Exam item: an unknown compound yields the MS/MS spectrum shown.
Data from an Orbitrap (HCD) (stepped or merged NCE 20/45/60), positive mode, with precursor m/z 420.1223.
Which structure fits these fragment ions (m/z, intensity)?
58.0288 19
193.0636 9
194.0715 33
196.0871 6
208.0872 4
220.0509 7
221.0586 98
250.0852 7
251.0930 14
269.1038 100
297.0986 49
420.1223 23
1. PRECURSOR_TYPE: [M+H]+
2. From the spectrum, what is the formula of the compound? C22H18ClN5O2
3. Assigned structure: CNC(=O)c1ccc(-c2cnc3cnc(C(=O)N(C)c4ccc(Cl)cc4)cn23)cc1
